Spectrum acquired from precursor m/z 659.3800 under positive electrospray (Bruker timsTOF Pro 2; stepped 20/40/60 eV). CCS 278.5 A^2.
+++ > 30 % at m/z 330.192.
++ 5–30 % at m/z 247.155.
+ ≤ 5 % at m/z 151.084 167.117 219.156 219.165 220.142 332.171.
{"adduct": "[2M+H]+", "formula": "C17H23N5O2", "smiles": "Cc1cc(CN2CCN(C(=O)C3CCCc4nccn43)CC2)no1"}
